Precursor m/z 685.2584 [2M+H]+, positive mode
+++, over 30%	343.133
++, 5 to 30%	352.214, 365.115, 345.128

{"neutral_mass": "342.1249", "formula": "C15H22N2O5S", "instrument": "Bruker timsTOF Pro 2", "collision_energy": "20 eV", "ccs": "250.3"}
